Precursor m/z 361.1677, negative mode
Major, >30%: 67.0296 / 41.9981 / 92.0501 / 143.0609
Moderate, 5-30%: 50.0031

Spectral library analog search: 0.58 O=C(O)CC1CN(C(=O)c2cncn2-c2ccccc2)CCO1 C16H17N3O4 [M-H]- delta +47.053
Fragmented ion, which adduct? [M-H]-
Neutral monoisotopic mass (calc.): 362.1743
Which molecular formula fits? C21H22N4O2
Main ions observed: 143.0609 C9H7N2-; 67.0296 C3H3N2-; 50.0031 C3N-; 41.9981 CNO-
Which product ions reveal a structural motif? 41.9981 = cyanate
Note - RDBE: 13
Resolved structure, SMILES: Cc1cc(C)cc(C(=O)NCC(=O)NCc2ccccc2-n2ccnc2)c1
Which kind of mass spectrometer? Orbitrap ID-X
Which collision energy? NCE 60%
